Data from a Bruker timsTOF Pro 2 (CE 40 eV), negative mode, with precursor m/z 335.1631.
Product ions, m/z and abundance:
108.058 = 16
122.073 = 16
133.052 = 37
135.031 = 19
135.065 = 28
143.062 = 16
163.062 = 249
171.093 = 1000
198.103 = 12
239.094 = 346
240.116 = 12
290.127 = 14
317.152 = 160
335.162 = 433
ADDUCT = [M-H]-
NEUTRAL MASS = 336.1699
PRECURSOR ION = C18H19N6O-
FRAGMENTS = 317.152 C18H17N6-; 239.094 C13H11N4O-; 171.093 C11H11N2-; 163.062 C7H7N4O-; 133.052 C6H5N4-
NEUTRAL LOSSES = H2O (water) to 317.152
FORMULA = C18H20N6O
RDBE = 12
GROUPS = amide; aniline nitrogen; nitrile; benzene ring; pyrrolidine
SMILES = Cn1c(NC(=O)c2ccc(N3CCCC3)c(C#N)c2)nnc1C1CC1
